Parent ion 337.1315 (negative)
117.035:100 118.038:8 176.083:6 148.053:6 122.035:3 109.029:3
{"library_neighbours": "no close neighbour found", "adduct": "[M-H]-", "candidate_formulas": "C18H18N4O3 (+2.6 ppm), C16H20F2N4S (+3.3 ppm), C10H22F4N4O2S (-3.5 ppm), C9H23N8O2PS (-4.3 ppm), C13H16F2N8O (-8.1 ppm); 52 CHNOPSFCl formulas within 10 ppm", "formula": "C18H18N4O3", "fragments": "176.083 C9H10N3O-, 148.053 C7H6N3O-, 122.035 C5H4N3O-, 117.035 C8H5O-", "rdbe": "12", "smiles": "O=C(NC1CCCN(c2ncc[nH]c2=O)C1)c1cc2ccccc2o1", "instrument": "Bruker timsTOF Pro 2", "collision_energy": "60 eV", "ccs": "182.9"}
